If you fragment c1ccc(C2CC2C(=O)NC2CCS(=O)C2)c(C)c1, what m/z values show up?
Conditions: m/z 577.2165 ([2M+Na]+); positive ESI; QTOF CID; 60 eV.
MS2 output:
#mass/charge  norm. int.  label
300.1034  1.000  C15H19NNaO2S+
175.1130  0.103
125.0055  0.073
298.0871  0.071
149.0631  0.041
